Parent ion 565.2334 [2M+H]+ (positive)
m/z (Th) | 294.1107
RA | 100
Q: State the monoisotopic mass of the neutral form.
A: 282.1135
Q: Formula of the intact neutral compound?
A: C14H19ClN2O2
Q: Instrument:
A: Bruker timsTOF Pro 2
Q: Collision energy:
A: 20 eV
Q: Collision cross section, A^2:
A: 238.8
